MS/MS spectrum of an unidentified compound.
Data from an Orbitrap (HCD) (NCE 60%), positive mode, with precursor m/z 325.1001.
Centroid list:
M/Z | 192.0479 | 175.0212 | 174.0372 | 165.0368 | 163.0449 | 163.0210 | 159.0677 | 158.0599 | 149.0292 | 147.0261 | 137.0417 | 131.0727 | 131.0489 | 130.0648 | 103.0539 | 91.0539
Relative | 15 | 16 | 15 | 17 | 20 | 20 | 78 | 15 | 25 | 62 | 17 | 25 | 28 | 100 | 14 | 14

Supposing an [M+H-H2O]+ ion, M works out to 325.1001 + 17.0033 = 342.1034 Da.
Tolerance 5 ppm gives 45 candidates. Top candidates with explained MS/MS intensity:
C10H14N8O6 -0.7 ppm, 97%
C18H18N2O3S -1.2 ppm, 100%
C9H20FN6O3PS -1.6 ppm, 100%
C12H19N6O2PS +1.8 ppm, 100%
C11H15FN8O2S +3.3 ppm, 100%
Result: C18H18N2O3S (-1.2 ppm, RDBE 11). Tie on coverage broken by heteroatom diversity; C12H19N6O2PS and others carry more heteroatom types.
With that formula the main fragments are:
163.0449 C9H9NS+, loss of C9H8NO2
163.0210 C9H7OS+, loss of C9H10N2O
159.0677 C10H9NO+, loss of C8H8NOS
147.0261 C9H7S+, loss of C9H10N2O2
137.0417 C8H9S+, loss of C10H8N2O2
Candidate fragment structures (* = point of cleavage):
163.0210 *C(*)c1ccc(-c2ccco2)s1
Solution: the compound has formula C18H18N2O3S and SMILES Cc1ccccc1NC(=O)NCC(O)c1ccc(-c2ccco2)s1.
